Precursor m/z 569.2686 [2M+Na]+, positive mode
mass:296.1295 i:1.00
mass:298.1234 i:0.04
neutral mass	273.1399
formula	C13H23NO3S
precursor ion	C26H46N2NaO6S2+
fragments	296.1295 C13H23NNaO3S+
instrument	Bruker timsTOF Pro 2
collision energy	40 eV
ccs	242.7
